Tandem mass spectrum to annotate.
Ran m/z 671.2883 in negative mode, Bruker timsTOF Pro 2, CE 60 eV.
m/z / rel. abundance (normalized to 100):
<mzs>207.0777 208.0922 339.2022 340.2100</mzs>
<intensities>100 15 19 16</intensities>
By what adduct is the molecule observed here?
[2M-H]-
What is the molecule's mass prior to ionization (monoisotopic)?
336.1474
Ion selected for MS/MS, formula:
C40H39N4O6-
Main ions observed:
207.0777 C10H11N2O3-
Which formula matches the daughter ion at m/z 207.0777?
C10H11N2O3-
So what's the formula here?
C20H20N2O3
double_bond_equivalents:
12
Anyone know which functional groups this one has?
amide; benzene ring; pyridine
Proposed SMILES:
C12c3ccccc3CC1C2NC(=O)c1ccnc(OC2CCOC2)c1
